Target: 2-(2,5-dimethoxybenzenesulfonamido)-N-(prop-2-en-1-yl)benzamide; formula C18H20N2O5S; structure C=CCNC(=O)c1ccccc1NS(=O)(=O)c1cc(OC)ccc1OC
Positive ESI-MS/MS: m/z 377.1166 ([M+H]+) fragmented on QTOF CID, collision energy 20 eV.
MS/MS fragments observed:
ABUNDANT (30-100%) at m/z 256.0976, 320.0593 [C15H14NO5S+].
LESS ABUNDANT (5-30%) at m/z 159.0923 [C10H11N2+], 239.0493, 241.0742.
LOW ABUNDANCE (0-5%) at m/z 176.0949 [C10H12N2O+], 225.0792, 377.1171 [C18H21N2O5S+].
CCS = 183.1
